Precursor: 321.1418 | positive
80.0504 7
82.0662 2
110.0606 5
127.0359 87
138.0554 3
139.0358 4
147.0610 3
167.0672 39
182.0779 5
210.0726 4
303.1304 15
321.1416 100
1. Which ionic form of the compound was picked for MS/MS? [M+H]+
2. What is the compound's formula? C17H18F2N2O2
3. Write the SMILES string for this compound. c1(C2CCN(C(=O)C3(C#N)CCOCC3)C2)c(F)cccc1F
4. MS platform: Bruker timsTOF Pro 2
5. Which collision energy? 20/40/60 eV combined
6. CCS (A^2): 170.2
